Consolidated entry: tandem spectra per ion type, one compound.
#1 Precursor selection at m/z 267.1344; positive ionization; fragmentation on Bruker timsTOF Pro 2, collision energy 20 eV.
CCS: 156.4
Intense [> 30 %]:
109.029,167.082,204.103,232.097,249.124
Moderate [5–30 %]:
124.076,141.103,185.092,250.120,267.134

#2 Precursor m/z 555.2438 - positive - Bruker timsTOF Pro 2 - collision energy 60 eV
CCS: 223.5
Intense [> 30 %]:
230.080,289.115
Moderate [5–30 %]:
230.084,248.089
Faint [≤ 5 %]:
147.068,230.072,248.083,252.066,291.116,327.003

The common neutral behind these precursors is 266.1271 from 267.1344 as [M+H]+, 266.1273 from 555.2438 as [2M+Na]+.
Anyone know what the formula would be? C13H18N2O4. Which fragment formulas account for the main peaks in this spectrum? from the [2M+Na]+ precursor, 289.115 C13H18N2NaO4+, 248.089 C11H15NNaO4+, 230.080 C11H13NNaO3+. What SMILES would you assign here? C1CCN(C(=O)c2ccc(C)o2)CC1(O)CC(N)=O.
